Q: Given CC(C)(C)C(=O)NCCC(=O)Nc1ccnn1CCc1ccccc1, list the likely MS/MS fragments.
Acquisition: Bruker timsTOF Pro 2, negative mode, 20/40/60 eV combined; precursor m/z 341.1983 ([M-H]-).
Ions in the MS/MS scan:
> 341.199 | 80 = C19H25N4O2-
> 237.136 | 91 = C11H17N4O2-
> 136.052 | 100 = C6H6N3O-
> 124.052 | 3 = C5H6N3O-
> 108.021 | 13 = C4H2N3O-
> 100.077 | 26 = C5H10NO-
> 82.042 | 55 = C3H4N3-
Collision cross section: 191.8
